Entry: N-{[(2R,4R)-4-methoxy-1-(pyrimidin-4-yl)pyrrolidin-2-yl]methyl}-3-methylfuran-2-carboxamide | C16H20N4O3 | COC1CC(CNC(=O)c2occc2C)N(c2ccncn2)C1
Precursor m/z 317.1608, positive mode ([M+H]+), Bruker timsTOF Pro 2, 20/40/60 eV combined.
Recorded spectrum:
strong (>30%): 317.161 [C16H21N4O3+]
medium (5-30%): 109.030 [C6H5O2+] 160.088 [C9H10N3+] 192.114 [C10H14N3O+] 120.057 [C6H6N3+] 152.083 [C7H10N3O+]
weak (<5%): 137.059 [C8H9O2+] 235.119 [C11H15N4O2+] 108.057 [C5H6N3+] 285.135 [C15H17N4O2+] 82.066 [C5H8N+]
